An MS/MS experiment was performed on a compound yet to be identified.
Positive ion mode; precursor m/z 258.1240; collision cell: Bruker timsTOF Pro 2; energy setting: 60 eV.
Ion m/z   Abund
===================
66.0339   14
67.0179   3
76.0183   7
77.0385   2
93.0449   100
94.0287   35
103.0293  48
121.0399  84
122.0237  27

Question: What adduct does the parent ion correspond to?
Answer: [M+H]+
Question: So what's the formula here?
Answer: C14H15N3O2
Question: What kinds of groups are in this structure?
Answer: amide; phenol; pyridine
Question: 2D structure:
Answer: CC1c2cccn2CCN1C(=O)c1cccnc1O
